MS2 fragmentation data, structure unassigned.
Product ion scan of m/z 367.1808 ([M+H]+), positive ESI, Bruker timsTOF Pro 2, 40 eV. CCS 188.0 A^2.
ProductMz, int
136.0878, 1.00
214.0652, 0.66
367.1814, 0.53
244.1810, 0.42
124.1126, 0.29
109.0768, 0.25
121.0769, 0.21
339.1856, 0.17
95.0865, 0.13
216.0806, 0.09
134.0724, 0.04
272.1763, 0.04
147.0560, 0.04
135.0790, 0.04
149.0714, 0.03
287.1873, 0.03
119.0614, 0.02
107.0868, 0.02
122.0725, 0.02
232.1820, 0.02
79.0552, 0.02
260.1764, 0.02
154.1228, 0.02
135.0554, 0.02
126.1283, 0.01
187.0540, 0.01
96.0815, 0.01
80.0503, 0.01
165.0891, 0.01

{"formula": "C17H26N4O3S", "smiles": "Cn1ncc2c1CCN(S(C)(=O)=O)C2C(=O)N1CCCC2(CC1)CC2"}
